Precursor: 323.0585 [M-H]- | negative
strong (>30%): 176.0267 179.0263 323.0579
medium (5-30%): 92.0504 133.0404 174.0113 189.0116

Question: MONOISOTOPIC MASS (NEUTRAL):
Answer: 324.0666
Question: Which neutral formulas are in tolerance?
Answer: C11H10ClFN8O (+2.4 ppm), C18H13ClN2O2 (-2.4 ppm), C9H6F2N10O2 (+4.5 ppm); 45 CHNOPSFCl formulas within 5 ppm
Question: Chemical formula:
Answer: C18H13ClN2O2
Question: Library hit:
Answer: CPYPP
Question: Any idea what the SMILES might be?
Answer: O=C1NN(c2ccccc2)C(=O)C1=CC=Cc1ccccc1Cl
Question: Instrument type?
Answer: Orbitrap ID-X
Question: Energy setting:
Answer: NCE 30%
